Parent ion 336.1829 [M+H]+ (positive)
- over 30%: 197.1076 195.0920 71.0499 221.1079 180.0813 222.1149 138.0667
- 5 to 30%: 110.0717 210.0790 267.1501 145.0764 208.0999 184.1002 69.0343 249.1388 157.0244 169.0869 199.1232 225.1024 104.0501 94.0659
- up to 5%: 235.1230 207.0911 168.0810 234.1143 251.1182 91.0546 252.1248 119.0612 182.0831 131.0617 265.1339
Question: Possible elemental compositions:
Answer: C8H24ClF2N9O (-1.2 ppm), C17H26N3O2P (-1.9 ppm), C19H21N5O (+3.0 ppm), C13H26ClN5O3 (+9.6 ppm); 25 CHNOPSFCl formulas within 10 ppm
Question: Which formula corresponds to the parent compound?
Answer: C19H21N5O
Question: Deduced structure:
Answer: c1ccccc1N(C)c1ccccc1NC(=O)CCCn1cncn1
Question: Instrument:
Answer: Bruker timsTOF Pro 2
Question: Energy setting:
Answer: 40 eV
